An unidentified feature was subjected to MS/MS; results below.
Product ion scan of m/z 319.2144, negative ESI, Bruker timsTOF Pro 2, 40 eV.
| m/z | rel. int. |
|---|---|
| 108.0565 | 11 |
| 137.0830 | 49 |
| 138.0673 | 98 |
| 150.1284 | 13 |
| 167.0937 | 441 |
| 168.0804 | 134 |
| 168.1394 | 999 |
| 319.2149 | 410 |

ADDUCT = [M-H]-
FORMULA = C17H28N4O2
NAME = 3,3,5-trimethyl-N-{[5-(oxolan-2-yl)-4H-1,2,4-triazol-3-yl]methyl}cyclohexane-1-carboxamide
SMILES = C1CCC(c2nnc(CNC(=O)C3CC(C)CC(C)(C)C3)[nH]2)O1
